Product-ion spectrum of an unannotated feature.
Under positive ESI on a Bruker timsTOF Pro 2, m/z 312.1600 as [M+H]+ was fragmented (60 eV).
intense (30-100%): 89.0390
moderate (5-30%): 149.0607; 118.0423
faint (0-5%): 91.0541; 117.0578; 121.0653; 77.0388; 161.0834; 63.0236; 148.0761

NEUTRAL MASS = 311.1521
FRAGMENTS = 149.0607 C9H9O2+; 118.0423 C8H6O+; 117.0578 C8H7N+; 91.0541 C7H7+; 89.0390 C7H5+
FORMULA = C19H21NO3
SMILES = c1(COC)ccc(C(=O)N2CCOCC2c2ccccc2)cc1
NAME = 4-[4-(methoxymethyl)benzoyl]-3-phenylmorpholine
